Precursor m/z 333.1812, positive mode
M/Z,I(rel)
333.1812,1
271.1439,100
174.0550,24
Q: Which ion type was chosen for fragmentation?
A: [M+H]+
Q: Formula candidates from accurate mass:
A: C10H26ClFN6O3 (+0.1 ppm), C18H24N2O4 (+1.0 ppm), C11H21F5N6 (-2.6 ppm); 18 CHNOPSFCl formulas within 5 ppm
Q: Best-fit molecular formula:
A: C18H24N2O4
Q: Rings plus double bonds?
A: 8
Q: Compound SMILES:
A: COc1ccc2cc(C(=O)NCC3(OCCO)CCCC3)[nH]c2c1
Q: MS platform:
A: Orbitrap ID-X
Q: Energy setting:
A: NCE 15
